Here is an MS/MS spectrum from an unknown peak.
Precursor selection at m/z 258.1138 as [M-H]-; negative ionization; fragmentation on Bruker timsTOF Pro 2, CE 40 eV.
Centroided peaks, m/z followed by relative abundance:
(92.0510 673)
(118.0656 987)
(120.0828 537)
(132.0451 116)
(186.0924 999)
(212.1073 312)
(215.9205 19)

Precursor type [M-H]-; M(neutral) = 258.1138 + 1.0073 = 259.1211 Da.
Formula: C15H17NO3, +0.9 ppm, RDBE 8 (one of 13 candidates at 10 ppm).
Explained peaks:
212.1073 C14H14NO-, loss of formic acid (or H2O + CO) (CH2O2)
186.0924 C12H12NO-, loss of C3H4O2
132.0451 C8H6NO-, loss of C7H10O2
120.0828 C8H10N-, loss of C7H6O3
118.0656 C8H8N-, loss of C7H8O3
92.0510 C6H6N-, loss of C9H10O3
Likely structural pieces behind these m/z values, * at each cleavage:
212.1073 *CCc1ccc(NC(=O)C2CC=CC2)cc1
186.0924 *c1ccc(NC(=O)C2CC=CC2)cc1
132.0451 *Cc1ccc(NC(*)=O)cc1
120.0828 *CCc1ccc(N*)cc1
Hence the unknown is O=C(O)CCc1ccc(NC(=O)C2CC=CC2)cc1, corresponding to C15H17NO3.
